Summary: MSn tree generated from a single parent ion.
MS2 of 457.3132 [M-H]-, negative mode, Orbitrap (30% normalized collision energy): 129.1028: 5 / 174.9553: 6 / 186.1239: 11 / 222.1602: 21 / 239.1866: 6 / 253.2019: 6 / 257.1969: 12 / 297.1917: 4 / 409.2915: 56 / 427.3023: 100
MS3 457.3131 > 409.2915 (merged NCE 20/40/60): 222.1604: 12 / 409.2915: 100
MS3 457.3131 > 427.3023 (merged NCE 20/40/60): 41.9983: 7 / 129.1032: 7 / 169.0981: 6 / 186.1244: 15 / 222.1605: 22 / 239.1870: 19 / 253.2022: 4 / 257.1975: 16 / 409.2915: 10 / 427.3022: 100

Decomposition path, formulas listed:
C21H41N6O5- -(CH4O2)-> C20H37N6O3-
C21H41N6O5- -(CH2O)-> C20H39N6O4-
Proposed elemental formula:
C21H42N6O5
Structure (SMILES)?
CC(C)CC(N)C(=O)NC(CO)C(=O)NC(CCCCN)C(=O)NC(CC(C)C)C(N)=O
